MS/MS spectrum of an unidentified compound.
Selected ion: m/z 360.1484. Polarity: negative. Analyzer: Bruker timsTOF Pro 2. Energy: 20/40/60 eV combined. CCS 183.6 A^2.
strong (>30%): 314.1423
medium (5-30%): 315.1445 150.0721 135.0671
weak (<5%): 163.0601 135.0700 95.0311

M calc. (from [M+HCOO]-): 360.1484 - 44.9982 = 315.1502 Da
Elemental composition C16H18FN5O (+2.1 ppm, RDBE 10), picked from 34 formulas within 10 ppm.
What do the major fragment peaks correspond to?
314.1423 C16H17FN5O-, loss of formic acid from the adduct (CH2O2)
150.0721 C9H9FN-, loss of C8H10N4O3
135.0671 C6H7N4-, loss of C11H12FNO3
95.0311 C6H4F-, loss of C11H15N5O3
Hence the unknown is Fc1cccc(C2(NC(=O)NCc3nnc4n3CCC4)CC2)c1, corresponding to C16H18FN5O.
